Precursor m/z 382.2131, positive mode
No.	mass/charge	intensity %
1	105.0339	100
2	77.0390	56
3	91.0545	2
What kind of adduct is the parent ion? [M+H]+
From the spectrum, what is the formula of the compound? C22H27N3O3
Identity: N-(1-benzoylpiperidin-4-yl)-2-hydroxy-N-methyl-6-(propan-2-yl)pyridine-4-carboxamide
SMILES: CC(C)c1cc(C(=O)N(C)C2CCN(C(=O)c3ccccc3)CC2)cc(O)n1
MS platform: Bruker timsTOF Pro 2
Energy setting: 60 eV
Collision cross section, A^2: 189.0
